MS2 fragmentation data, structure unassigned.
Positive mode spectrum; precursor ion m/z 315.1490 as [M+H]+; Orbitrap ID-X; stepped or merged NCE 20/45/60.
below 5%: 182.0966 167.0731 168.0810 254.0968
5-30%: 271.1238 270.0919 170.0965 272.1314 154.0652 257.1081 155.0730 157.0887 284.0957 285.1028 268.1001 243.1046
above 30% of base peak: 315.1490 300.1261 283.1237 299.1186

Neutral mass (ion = [M+H]+): 315.1490 - 1.0073 = 314.1417 Da.
Searched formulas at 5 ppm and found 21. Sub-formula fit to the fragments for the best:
C21H18N2O -0.6 ppm, 100%
C11H16F2N8O +0.7 ppm, 95%
C8H17F3N8O2 -3.0 ppm, 94%
Of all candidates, C21H18N2O explains the product ions best (-0.6 ppm, RDBE 14).
Observed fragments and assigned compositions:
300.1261 C20H16N2O+, loss of a methyl radical (CH3)
299.1186 C20H15N2O+, loss of CH4
283.1237 C20H15N2+, loss of CH4O
272.1314 C19H16N2+, loss of C2H3O
271.1238 C19H15N2+, loss of C2H4O
270.0919 C19H12NO+, loss of dimethylamine or ethylamine (C2H7N)
170.0965 C12H12N+, loss of C9H7NO
Possible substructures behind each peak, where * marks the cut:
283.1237 *Nc1ccccc1C(*)=Cc1ccc(N(C)C)c2ccccc12
270.0919 *c1ccc(C=C2C(=O)Nc3ccccc32)c2ccccc12
170.0965 *c1ccc(N(C)C)c2ccccc12
Answer: MAZ51; C21H18N2O; CN(C)c1ccc(C=C2C(=O)Nc3ccccc32)c2ccccc12
